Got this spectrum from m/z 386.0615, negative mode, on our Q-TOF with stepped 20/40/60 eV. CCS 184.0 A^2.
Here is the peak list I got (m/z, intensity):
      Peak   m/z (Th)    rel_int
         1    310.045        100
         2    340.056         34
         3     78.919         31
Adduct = [M+HCOO]-
Formula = C15H20BrNO3
Fragments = 340.056 C15H19BrNO3-, 310.045 C14H17BrNO2-, 78.919 Br-
Neutral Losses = CH2O2 (formic acid from the adduct) to 340.056
Diagnostic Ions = 78.919 = bromide
Name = N-[1-(3-bromophenyl)-2-hydroxyethyl]-2-(oxan-4-yl)acetamide
Smiles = O=C(CC1CCOCC1)NC(CO)c1cccc(Br)c1
